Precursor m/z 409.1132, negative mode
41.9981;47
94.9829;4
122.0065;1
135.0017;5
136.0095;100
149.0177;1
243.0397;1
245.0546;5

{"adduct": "[M-H]-", "candidate_formulas": "C18H25F3O3S2 (+1.8 ppm), C21H19FN4O2S (-1.9 ppm), C15H21ClF6N2O2 (+2.2 ppm), C12H18F3N8O3P (+3.2 ppm), C9H16F6N10S (+5.0 ppm); 110 CHNOPSFCl formulas within 5 ppm", "formula": "C21H19FN4O2S", "precursor_ion": "C21H18FN4O2S-", "rdbe": "14", "groups": "amide, benzene ring, pyridine, thiophene, pyrazole, aryl fluoride", "smiles": "n1c(C)c2cc(C(=O)NCCc3ccc(=O)[nH]c3)sc2n1Cc1ccc(F)cc1", "instrument": "Orbitrap ID-X", "collision_energy": "NCE 60%"}
